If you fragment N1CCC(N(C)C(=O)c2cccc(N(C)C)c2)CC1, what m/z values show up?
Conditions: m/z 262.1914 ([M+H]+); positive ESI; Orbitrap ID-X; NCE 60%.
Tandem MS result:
42.0337 : 34 (C2H4N+)
55.0541 : 21 (C4H7+)
56.0493 : 13 (C3H6N+)
79.0539 : 27 (C6H7+)
84.0805 : 13 (C5H10N+)
91.0540 : 13 (C7H7+)
93.0696 : 8
95.0489 : 9 (C6H7O+)
103.0539 : 6 (C8H7+)
105.0570 : 19 (C7H7N+)
118.0649 : 6 (C8H8N+)
120.0805 : 100 (C8H10N+)
122.0962 : 7 (C8H12N+)
138.0911 : 17
148.0755 : 23 (C9H10NO+)
164.0943 : 5 (C9H12N2O+)
